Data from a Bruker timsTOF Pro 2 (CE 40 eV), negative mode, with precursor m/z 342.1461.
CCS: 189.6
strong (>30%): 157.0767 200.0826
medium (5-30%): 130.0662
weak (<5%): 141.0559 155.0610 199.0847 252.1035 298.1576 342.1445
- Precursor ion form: [M-H]-
- Formula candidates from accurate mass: C10H23ClFN7O3 (-0.3 ppm), C18H21N3O4 (+0.5 ppm), C12H27Cl2N5O2 (-2.3 ppm), C18H21F4NO (-7.4 ppm); 51 CHNOPSFCl formulas within 10 ppm
- what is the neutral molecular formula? C18H21N3O4
- Assign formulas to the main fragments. 200.0826 C11H10N3O-, 157.0767 C10H9N2-, 141.0559 C7H9O3-
- Assigned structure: N(C(=O)c1ccc(-n2cccn2)c(C)c1)C1(CC(=O)O)CCCOC1
- Compound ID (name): 2-{3-[3-methyl-4-(1H-pyrazol-1-yl)benzamido]oxan-3-yl}acetic acid
